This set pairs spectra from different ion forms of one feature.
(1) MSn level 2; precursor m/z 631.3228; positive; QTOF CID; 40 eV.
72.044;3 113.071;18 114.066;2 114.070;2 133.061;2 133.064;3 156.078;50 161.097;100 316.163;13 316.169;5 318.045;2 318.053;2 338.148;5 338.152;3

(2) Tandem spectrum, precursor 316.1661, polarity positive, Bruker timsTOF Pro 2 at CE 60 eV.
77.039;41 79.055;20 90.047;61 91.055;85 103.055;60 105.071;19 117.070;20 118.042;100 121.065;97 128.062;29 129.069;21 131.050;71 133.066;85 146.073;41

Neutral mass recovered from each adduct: 315.1578 from 631.3228 as [2M+H]+, 315.1588 from 316.1661 as [M+H]+.
1. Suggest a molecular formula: C17H21N3O3
2. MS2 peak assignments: from the [M+H]+ precursor, 133.066 C9H9O+, 131.050 C9H7O+, 121.065 C8H9O+, 118.042 C6H4N3+, 91.055 C7H7+
3. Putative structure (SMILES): COc1cccc(C2(NC(=O)Nc3c(C)noc3C)CCC2)c1
